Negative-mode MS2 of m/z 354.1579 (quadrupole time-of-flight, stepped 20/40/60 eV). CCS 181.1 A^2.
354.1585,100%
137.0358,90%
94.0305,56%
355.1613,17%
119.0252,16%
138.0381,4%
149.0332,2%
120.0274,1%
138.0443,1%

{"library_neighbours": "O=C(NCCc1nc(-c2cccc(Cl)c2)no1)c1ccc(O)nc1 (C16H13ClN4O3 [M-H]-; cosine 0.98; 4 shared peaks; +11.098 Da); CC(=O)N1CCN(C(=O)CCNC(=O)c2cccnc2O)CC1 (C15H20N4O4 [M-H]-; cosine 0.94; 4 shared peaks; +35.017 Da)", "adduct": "[M-H]-", "formula": "C18H21N5O3", "groups": "amide, pyridine, piperazine", "smiles": "O=C(NCCC(=O)N1CCN(c2ccccn2)CC1)c1ccc(O)nc1"}
